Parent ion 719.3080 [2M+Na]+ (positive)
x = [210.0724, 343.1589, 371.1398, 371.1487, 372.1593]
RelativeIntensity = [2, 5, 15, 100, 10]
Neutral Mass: 348.1586
Formula: C20H20N4O2
Smiles: CC(c1ccccn1)N(C(=O)c1nn(C)c2ccccc2c1=O)C1CC1
Instrument: Bruker timsTOF Pro 2
Collision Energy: 60 eV
Ccs: 261.5
